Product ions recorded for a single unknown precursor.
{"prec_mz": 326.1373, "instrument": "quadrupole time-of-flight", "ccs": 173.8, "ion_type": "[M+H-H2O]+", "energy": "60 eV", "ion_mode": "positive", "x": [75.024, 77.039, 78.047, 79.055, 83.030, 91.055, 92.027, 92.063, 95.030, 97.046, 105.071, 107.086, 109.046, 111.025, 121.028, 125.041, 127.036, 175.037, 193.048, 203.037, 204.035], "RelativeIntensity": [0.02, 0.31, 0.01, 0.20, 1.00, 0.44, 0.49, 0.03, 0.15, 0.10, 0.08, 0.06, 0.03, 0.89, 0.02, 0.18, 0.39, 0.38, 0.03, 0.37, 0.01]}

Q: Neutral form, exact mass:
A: 343.1395
Q: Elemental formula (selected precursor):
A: C17H19F3NO2+
Q: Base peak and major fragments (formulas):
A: 175.037 C8H6F3O+, 83.030 C2H5F2O+
Q: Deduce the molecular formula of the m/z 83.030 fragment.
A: C2H5F2O+
Q: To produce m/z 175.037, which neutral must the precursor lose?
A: C9H13NO
Q: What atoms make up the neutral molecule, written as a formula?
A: C17H20F3NO3
Q: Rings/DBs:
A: 7
Q: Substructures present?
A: amide; alcohol; benzene ring; trifluoromethyl
Q: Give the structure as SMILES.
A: O=C(NCC1(C2(O)CCC2)CC1)c1cccc(OCC(F)(F)F)c1
